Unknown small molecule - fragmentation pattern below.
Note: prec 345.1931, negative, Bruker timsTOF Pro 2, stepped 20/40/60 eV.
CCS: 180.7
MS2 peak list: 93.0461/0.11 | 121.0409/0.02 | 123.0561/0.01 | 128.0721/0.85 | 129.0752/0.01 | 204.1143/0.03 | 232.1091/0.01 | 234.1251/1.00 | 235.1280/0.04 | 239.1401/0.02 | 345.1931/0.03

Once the [M-H]- adduct is accounted for, M = 345.1931 + 1.0073 = 346.2004 Da.
10 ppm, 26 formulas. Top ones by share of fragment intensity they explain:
C18H26N4O3 -0.3 ppm, 97%
C11H26N10OS -2.3 ppm, 100%
C11H23FN10O2 +4.1 ppm, 100%
C14H22N10O +7.4 ppm, 100%
Fragment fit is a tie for C18H26N4O3 and C14H22N10O. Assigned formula C18H26N4O3 (-0.3 ppm, RDBE 8).
Fragment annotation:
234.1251 C12H16N3O2-, loss of C6H9NO
93.0461 C5H5N2-, loss of C13H20N2O3
Bond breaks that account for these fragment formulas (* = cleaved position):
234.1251 *N1CCCC(C(=O)Nc2cnccc2CO)C1
93.0461 *Nc1cnccc1*
Candidate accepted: O=C(Nc1cnccc1CO)C1CCCN(C(=O)NC2CCCC2)C1, C18H26N4O3.
